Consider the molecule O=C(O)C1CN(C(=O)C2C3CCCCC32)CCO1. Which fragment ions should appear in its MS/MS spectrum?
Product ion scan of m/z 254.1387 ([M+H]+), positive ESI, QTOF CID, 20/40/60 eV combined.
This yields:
77.0391 / 0.05,
79.0548 / 0.12,
81.0338 / 0.04,
81.0705 / 0.03,
86.0605 / 0.05,
93.0705 / 0.03,
95.0862 / 0.34,
105.0703 / 0.02,
123.0810 / 1.00,
130.0504 / 0.03,
132.0666 / 0.08,
208.1339 / 0.04,
254.1400 / 0.26
